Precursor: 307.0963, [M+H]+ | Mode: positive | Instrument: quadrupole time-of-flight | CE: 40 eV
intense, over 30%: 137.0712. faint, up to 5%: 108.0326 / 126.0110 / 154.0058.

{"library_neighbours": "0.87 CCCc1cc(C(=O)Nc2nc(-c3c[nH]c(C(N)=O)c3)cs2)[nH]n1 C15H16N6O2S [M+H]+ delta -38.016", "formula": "C14H15ClN4O2", "fragments": "154.0058 C7H5ClNO+; 137.0712 C7H9N2O+", "groups": "amide; benzene ring; pyrazole; aryl chloride", "smiles": "CCCc1cc(C(=O)Nc2ccc(Cl)c(C(N)=O)c2)[nH]n1"}
